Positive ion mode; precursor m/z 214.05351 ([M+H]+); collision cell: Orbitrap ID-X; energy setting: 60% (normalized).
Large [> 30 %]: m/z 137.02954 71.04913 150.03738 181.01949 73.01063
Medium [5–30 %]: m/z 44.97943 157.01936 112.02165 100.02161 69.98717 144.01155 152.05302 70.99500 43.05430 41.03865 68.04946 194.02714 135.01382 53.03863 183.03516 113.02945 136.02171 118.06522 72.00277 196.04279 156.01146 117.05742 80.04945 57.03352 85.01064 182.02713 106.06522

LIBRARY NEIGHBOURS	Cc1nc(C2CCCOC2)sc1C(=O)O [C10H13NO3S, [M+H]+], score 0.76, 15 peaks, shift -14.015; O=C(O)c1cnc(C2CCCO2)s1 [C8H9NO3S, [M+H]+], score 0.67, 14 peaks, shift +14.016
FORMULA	C9H11NO3S
FRAGMENTS	150.03738 C8H8NS+; 137.02954 C7H7NS+; 71.04913 C4H7O+
NAME	4-methyl-2-(oxolan-2-yl)-1,3-thiazole-5-carboxylic acid
SMILES	Cc1nc(C2CCCO2)sc1C(=O)O
